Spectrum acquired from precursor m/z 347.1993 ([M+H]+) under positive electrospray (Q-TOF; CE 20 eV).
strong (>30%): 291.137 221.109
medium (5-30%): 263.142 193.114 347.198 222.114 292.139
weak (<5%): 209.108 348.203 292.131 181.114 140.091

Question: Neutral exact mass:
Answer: 346.1917
Question: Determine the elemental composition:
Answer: C17H23FN6O
Question: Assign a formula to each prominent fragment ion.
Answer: 291.137 C13H16FN6O+, 263.142 C12H16FN6+, 221.109 C12H14FN2O+
Question: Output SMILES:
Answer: CC(C)(C)n1nnnc1CN1CCN(Cc2cccc(F)c2)C(=O)C1
